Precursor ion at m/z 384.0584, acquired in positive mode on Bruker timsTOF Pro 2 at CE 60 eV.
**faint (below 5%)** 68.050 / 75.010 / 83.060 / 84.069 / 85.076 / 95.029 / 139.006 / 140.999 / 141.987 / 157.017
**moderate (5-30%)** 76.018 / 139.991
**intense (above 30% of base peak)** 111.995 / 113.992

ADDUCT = [M+H]+
FORMULA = C16H15ClFN3O3S
SMILES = O=C(c1cc(Cl)ccn1)N1CCN(S(=O)(=O)c2ccccc2F)CC1
NAME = 1-(4-chloropyridine-2-carbonyl)-4-(2-fluorobenzenesulfonyl)piperazine
